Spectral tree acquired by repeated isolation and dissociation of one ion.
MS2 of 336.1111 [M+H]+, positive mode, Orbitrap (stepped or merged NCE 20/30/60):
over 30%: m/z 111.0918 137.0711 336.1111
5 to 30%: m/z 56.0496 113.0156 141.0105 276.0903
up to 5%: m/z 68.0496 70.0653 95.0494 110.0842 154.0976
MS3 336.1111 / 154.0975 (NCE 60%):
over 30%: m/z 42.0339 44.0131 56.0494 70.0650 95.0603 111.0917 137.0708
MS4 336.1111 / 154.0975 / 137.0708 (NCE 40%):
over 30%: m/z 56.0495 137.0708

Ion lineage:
C16H19ClN3O3+, minus C9H7ClO2 gives C7H12N3O+, minus H3N gives C7H9N2O+
1. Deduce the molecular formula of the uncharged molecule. C16H18ClN3O3
2. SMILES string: n1c(C)c(C(=O)NC(CC(=O)O)c2cccc(Cl)c2)c(C)n1C
3. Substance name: 3-(3-chlorophenyl)-3-[(1,3,5-trimethyl-1H-pyrazol-4-yl)formamido]propanoic acid
